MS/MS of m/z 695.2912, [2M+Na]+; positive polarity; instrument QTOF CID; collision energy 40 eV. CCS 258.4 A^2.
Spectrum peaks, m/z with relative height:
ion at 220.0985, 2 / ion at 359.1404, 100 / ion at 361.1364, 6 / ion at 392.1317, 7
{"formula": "C17H24N2O3S", "smiles": "Cc1cc(C(=O)N2CCCC(C(=O)N3CCOCC3)C2)c(C)s1"}
